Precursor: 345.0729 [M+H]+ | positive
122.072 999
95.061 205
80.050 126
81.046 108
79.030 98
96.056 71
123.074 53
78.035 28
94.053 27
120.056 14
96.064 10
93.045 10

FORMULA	C14H12ClF3N4O
GROUPS	amide, benzene ring, pyrimidine, trifluoromethyl, aryl chloride
SMILES	CN(CC(=O)Nc1ccc(Cl)c(C(F)(F)F)c1)c1ncccn1
NAME	N-[4-chloro-3-(trifluoromethyl)phenyl]-2-[methyl(pyrimidin-2-yl)amino]acetamide
INSTRUMENT	Bruker timsTOF Pro 2
COLLISION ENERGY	60 eV
CCS	177.8
